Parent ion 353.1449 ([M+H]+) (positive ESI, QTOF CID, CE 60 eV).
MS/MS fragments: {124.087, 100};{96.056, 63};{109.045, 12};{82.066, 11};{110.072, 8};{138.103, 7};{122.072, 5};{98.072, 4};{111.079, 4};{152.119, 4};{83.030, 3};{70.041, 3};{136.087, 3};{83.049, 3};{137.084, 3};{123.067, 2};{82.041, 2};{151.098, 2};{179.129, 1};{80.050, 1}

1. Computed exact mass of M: 352.1369
2. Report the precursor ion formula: C16H22FN4O2S+
3. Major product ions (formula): 152.119 C8H14N3+; 138.103 C7H12N3+; 124.087 C6H10N3+; 109.045 C7H6F+; 98.072 C4H8N3+; 96.056 C4H6N3+; 82.066 C5H8N+; 70.041 C2H4N3+
4. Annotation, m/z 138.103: C7H12N3+
5. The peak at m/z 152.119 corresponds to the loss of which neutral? C8H8FNO2S
6. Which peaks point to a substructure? 109.045 = fluorobenzyl
7. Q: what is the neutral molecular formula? C16H21FN4O2S
8. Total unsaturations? 8
9. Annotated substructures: sulfonamide, benzene ring, piperidine, aryl fluoride
10. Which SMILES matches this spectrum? CCn1cnnc1C1CCN(S(=O)(=O)c2ccc(C)c(F)c2)CC1
